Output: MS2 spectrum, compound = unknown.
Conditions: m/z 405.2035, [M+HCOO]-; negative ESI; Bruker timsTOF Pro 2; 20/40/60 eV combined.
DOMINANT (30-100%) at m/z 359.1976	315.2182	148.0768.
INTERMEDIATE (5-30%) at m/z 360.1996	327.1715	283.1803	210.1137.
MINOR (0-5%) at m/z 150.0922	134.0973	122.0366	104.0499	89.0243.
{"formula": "C20H28N2O4", "smiles": "c1ccccc1CN(CCC(=O)NC1(C(=O)OC)CCCCC1)C(C)=O"}
